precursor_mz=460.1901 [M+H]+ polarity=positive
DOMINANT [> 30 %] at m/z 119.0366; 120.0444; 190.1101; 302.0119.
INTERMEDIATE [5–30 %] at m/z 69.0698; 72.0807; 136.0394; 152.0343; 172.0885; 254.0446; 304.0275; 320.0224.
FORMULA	C23H29N3O5S
FRAGMENTS	302.0119 C14H8NO5S+; 190.1101 C11H14N2O+; 120.0444 C7H6NO+
SMILES	O=C(c1ccc(NS(=O)(=O)c2ccc(OCCC(C)C)c(C(N)=O)c2)cc1)N1CCCC1
INSTRUMENT	Orbitrap ID-X
COLLISION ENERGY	NCE 60
